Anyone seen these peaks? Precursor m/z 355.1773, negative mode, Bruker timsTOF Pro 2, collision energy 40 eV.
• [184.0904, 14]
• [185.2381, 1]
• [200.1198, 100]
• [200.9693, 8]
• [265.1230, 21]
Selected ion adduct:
[M-H]-
What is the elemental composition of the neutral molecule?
C19H24N4O3
Fragment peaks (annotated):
200.1198 C12H14N3-
What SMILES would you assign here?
Cc1nc(C(=O)N2CCCCC2C(=O)O)nn1-c1ccccc1C(C)C
